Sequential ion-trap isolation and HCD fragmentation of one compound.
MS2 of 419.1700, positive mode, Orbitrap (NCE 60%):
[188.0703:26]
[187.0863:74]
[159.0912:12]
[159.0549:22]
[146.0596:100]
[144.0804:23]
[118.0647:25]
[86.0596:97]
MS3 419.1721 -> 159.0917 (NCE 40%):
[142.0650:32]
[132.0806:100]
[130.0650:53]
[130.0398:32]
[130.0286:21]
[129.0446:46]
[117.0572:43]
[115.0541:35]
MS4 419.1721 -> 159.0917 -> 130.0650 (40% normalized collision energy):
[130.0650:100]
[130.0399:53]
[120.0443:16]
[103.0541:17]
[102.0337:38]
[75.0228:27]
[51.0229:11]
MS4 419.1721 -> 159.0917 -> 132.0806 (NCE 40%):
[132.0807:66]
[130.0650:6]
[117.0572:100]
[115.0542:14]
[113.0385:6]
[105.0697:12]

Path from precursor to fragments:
C23H23N4O4+ -(C13H12N2O4)-> C10H11N2+ -(CH3N)-> C9H8N+
C23H23N4O4+ -(C13H12N2O4)-> C10H11N2+ -(CHN)-> C9H10N+
Question: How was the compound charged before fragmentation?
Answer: [M+H]+
Question: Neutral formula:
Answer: C23H22N4O4
Question: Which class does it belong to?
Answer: Carboxylic acids and derivatives
Question: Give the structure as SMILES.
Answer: O=C(CCCn1cnc2ccccc2c1=O)NC(Cc1c[nH]c2ccccc12)C(=O)O
